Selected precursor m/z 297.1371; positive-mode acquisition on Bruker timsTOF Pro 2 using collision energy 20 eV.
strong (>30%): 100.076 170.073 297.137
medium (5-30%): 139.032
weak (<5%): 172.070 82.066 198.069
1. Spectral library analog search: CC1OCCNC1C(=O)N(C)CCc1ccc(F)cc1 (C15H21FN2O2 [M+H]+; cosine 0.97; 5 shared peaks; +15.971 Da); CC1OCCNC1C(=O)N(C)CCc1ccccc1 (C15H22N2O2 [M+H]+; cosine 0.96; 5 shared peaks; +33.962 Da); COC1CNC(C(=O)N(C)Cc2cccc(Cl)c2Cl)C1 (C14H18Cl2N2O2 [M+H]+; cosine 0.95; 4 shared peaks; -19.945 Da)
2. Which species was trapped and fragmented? [M+H]+
3. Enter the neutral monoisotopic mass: 296.1292
4. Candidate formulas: C15H21ClN2O2 (+2.3 ppm), C13H17FN4O3 (+4.6 ppm), C13H17F5N2 (-4.6 ppm), C10H18F6N2O (-8.5 ppm), C8H17F5N4O2 (+9.0 ppm); 29 CHNOPSFCl formulas within 10 ppm
5. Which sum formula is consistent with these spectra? C15H21ClN2O2
6. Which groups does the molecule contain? amide, secondary amine, benzene ring, morpholine, aryl chloride
7. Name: (2R,3S)-N-[2-(4-chlorophenyl)ethyl]-N,2-dimethylmorpholine-3-carboxamide
8. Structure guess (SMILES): CC1OCCNC1C(=O)N(C)CCc1ccc(Cl)cc1
